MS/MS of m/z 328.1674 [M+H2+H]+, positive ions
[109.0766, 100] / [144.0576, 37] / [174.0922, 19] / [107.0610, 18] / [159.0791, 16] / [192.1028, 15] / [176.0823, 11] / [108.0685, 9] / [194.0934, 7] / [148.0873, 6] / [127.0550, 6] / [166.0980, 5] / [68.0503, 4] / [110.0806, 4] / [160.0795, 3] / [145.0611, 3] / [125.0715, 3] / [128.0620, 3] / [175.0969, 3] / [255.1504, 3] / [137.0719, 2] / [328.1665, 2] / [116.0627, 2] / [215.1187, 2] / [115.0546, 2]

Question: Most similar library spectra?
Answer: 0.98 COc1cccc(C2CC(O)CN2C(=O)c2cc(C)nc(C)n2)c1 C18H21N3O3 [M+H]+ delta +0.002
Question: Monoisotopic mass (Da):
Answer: 325.1460
Question: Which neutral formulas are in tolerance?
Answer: C12H21F2N3O5 (-1.4 ppm), C18H19F4N (-2.7 ppm), C15H23N3O3S (-4.7 ppm), C10H21ClFN7O2 (+4.8 ppm), C15H20F5NO (-6.2 ppm); 37 CHNOPSFCl formulas within 10 ppm
Question: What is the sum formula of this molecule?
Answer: C15H23N3O3S
Question: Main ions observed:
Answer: 109.0766 C6H9N2+; 108.0685 C6H8N2+; 107.0610 C6H7N2+; 68.0503 C4H6N+
Question: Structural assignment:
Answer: Cc1cccc(N2CCC(NC(=O)C(C)S(C)(=O)=O)CC2)n1
Question: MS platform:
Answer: Bruker timsTOF Pro 2
Question: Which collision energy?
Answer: 40 eV
Question: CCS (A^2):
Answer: 174.9
